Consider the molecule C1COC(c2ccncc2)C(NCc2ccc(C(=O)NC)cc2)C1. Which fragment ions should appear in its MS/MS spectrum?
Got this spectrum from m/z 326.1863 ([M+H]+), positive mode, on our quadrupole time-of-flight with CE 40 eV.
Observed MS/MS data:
91.0541:3[C7H7+] 92.0496:7[C6H6N+] 105.0337:4[C7H5O+] 105.0574:2[C7H7N+] 107.0494:3[C7H7O+] 118.0416:4 120.0812:100[C8H10N+] 130.0651:2[C9H8N+] 148.0763:60[C9H10NO+] 158.0971:4[C11H12N+] 159.1035:3[C11H13N+] 162.0915:7[C10H12NO+] 175.0991:3[C11H13NO+] 186.0919:4[C12H12NO+] 267.1488:2[C17H19N2O+] 295.1442:6[C18H19N2O2+]
Collision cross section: 170.0
